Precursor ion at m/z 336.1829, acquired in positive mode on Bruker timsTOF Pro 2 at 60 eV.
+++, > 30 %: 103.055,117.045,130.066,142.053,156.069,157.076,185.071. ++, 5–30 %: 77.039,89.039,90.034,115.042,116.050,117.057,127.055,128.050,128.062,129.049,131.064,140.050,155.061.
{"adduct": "[M+H]+", "formula": "C19H21N5O", "name": "1-[4-(4-methyl-1H-pyrazol-1-yl)benzoyl]-3-(1H-pyrazol-1-yl)piperidine", "smiles": "Cc1cnn(-c2ccc(C(=O)N3CCCC(n4cccn4)C3)cc2)c1"}
